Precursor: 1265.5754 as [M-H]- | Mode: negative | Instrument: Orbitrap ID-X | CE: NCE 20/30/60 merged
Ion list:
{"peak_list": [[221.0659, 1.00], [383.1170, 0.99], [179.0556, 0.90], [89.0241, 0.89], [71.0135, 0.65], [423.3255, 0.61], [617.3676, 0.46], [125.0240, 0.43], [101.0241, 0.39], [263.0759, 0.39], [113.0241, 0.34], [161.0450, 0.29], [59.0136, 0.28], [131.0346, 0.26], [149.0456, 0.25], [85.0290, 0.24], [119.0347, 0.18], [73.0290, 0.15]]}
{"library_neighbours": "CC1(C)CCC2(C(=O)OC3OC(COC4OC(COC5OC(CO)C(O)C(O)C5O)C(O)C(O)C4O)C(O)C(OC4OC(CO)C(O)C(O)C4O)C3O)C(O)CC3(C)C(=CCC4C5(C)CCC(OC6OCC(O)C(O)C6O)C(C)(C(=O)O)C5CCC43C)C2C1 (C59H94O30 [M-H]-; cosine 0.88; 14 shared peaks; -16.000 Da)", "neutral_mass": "1266.5881", "formula": "C59H94O29", "fragments": "617.3676 C35H53O9-; 383.1170 C14H23O12-; 221.0659 C8H13O7-; 179.0556 C6H11O6-; 125.0240 C6H5O3-; 101.0241 C4H5O3-; 89.0241 C3H5O3-; 71.0135 C3H3O2-", "diagnostic_ions": "113.0241 = hexuronic-acid or hexose ring fragment; 59.0136 = acetate or sugar cross-ring ion", "class": "Terpene glycosides", "smiles": "CC1(C)CCC2(C(=O)OC3OC(COC4OC(CO)C(O)C(O)C4OC4OC(CO)C(O)C(O)C4O)C(O)C(OC4OC(CO)C(O)C(O)C4O)C3O)CCC3(C)C(=CCC4C5(C)CCC(OC6OCC(O)C(O)C6O)C(C)(C(=O)O)C5CCC43C)C2C1", "main_family": "Caryophyllaceae"}
